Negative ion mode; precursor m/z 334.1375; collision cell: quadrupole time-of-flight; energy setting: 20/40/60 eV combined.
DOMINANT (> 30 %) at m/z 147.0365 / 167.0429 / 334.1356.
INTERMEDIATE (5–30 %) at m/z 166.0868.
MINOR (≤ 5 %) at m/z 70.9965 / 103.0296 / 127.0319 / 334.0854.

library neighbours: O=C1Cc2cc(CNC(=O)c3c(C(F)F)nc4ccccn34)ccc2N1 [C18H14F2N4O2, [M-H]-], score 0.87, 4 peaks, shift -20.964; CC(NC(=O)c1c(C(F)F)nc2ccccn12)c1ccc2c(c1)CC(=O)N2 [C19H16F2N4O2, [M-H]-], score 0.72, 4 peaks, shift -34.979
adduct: [M-H]-
formula: C17H19F2N3O2
smiles: O=C(NCC1(C2(O)CCC2)CC1)c1c(C(F)F)nc2ccccn12
